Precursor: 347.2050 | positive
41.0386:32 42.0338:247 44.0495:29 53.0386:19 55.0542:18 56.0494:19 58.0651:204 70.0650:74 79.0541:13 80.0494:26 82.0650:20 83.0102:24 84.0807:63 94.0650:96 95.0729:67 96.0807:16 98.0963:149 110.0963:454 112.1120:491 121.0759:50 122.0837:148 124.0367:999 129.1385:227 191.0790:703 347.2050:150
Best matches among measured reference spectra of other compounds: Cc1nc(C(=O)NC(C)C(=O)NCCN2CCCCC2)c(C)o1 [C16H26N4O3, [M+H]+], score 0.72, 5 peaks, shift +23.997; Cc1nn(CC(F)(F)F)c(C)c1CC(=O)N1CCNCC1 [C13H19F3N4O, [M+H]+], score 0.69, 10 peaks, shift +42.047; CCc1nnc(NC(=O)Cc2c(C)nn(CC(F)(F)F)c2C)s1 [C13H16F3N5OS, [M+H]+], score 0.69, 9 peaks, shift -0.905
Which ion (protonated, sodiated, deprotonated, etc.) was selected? [M+H]+
If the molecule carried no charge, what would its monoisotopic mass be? 346.1980
MolecularFormula: C16H25F3N4O
For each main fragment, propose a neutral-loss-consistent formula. 191.0790 C8H10F3N2+, 112.1120 C7H14N+, 110.0963 C7H12N+
Functional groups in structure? amide, tertiary amine, piperidine, pyrazole, trifluoromethyl
Candidate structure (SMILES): Cc1nn(CC(F)(F)F)c(C)c1CC(=O)NCC1CCCN(C)C1
MS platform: Orbitrap ID-X, MSn scans merged into one pseudo-MS2
Collision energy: merged NCE 20/40/45/60
